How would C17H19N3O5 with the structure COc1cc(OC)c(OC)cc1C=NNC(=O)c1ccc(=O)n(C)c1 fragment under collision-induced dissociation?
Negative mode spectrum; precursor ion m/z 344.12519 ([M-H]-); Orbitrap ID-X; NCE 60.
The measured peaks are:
strong (>30%): 148.00320 163.02663
medium (5-30%): 41.99800 119.02441 120.00846 147.01921 162.04263 178.05005 253.04823 254.05595 281.04327
weak (<5%): 283.05899
